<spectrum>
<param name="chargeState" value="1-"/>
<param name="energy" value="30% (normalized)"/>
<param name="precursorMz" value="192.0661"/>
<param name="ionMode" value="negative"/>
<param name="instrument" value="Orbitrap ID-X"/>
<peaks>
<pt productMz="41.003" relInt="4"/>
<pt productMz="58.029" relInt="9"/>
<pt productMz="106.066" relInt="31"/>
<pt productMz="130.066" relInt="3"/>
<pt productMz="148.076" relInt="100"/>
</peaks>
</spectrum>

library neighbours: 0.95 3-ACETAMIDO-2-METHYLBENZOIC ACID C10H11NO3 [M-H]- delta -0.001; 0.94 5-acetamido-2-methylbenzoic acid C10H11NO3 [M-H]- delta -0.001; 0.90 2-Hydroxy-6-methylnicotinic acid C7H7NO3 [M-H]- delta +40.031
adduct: [M-H]-
formula: C10H11NO3
precursor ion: C10H10NO3-
fragments: 148.076 C9H10NO-; 130.066 C9H8N-; 106.066 C7H8N-; 58.029 C2H4NO-; 41.003 C2HO-
groups: carboxylic acid; amide; benzene ring
name: 3-acetamido-4-methylbenzoic acid
smiles: CC(=O)Nc1cc(C(=O)O)ccc1C
